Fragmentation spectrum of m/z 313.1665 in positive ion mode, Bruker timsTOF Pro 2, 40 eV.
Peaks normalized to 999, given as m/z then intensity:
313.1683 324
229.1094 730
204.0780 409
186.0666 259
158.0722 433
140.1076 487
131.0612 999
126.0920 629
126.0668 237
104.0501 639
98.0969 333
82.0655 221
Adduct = [M+H]+
Formula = C17H20N4O2
Rdbe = 10
Groups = amide; benzene ring
Smiles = c1(-c2ccccc2)ncn(CC(=O)N2CCOCC3(CC3)C2)n1
